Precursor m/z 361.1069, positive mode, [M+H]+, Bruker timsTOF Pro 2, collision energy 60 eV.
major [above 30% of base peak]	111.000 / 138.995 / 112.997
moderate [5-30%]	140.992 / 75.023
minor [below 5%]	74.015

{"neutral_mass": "360.0989", "precursor_ion": "C17H18ClN4O3+", "fragments": "138.995 C7H4ClO+; 111.000 C6H4Cl+; 75.023 C6H3+", "formula": "C17H17ClN4O3", "rdbe": "11", "groups": "ester; amide; methoxy; benzene ring; piperazine; pyrimidine; aryl chloride", "smiles": "c1nc(N2CCN(C(=O)c3cccc(Cl)c3)CC2)ncc1C(=O)OC"}
